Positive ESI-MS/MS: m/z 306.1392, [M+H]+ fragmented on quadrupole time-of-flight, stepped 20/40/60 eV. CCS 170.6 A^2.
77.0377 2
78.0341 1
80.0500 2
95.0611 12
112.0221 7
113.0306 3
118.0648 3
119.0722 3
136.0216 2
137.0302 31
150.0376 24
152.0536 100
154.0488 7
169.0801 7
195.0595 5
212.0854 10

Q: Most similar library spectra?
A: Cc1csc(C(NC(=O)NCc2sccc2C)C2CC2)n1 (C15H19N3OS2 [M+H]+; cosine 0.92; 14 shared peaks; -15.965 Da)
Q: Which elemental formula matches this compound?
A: C14H19N5OS
Q: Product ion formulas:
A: 212.0854 C9H14N3OS+; 152.0536 C8H10NS+; 150.0376 C8H8NS+; 137.0302 C7H7NS+; 95.0611 C5H7N2+
Q: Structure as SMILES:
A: c1(C)csc(C(NC(=O)NCc2c[nH]nc2C)C2CC2)n1
Q: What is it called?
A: 3-[cyclopropyl(4-methyl-1,3-thiazol-2-yl)methyl]-1-[(3-methyl-1H-pyrazol-4-yl)methyl]urea
